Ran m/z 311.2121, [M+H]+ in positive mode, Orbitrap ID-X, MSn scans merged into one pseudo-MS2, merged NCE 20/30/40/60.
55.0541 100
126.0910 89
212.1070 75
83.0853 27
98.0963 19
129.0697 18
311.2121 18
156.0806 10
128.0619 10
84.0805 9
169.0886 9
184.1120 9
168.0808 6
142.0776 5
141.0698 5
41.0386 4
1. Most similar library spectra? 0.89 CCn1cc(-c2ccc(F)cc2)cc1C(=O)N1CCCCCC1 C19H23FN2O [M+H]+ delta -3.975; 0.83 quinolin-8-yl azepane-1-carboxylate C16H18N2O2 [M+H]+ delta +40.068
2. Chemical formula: C20H26N2O
3. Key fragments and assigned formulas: 212.1070 C14H14NO+; 126.0910 C7H12NO+; 55.0541 C4H7+
4. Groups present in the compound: amide; benzene ring; piperidine
5. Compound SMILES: CCn1cc(-c2ccc(C)cc2)cc1C(=O)N1CCCC(C)C1
6. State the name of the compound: 1-[1-ETHYL-4-(4-METHYLPHENYL)-1H-PYRROLE-2-CARBONYL]-3-METHYLPIPERIDINE
